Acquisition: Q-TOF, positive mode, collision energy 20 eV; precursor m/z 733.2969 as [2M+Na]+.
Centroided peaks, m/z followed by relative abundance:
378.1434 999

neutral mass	355.1532
formula	C19H21N3O4
fragments	378.1434 C19H21N3NaO4+
